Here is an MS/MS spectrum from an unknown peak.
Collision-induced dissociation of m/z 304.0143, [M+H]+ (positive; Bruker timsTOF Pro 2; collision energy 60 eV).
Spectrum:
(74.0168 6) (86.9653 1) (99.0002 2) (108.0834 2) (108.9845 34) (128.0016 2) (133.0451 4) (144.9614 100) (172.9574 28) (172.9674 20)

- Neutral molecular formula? C12H11Cl2NO4
- Structure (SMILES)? O=C(O)C1COCCN1C(=O)c1cc(Cl)ccc1Cl
